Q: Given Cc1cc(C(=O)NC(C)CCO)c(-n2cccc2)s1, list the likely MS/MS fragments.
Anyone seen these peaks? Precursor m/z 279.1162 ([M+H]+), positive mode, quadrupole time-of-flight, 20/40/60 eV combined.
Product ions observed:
> 30 %: [162.038 / 190.033]
5–30 %: [91.055 / 117.058 / 118.066 / 129.058 / 130.066 / 135.027 / 192.030]
≤ 5 %: [96.004 / 128.051 / 134.019 / 136.025 / 164.035 / 279.116]
CCS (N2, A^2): 160.5
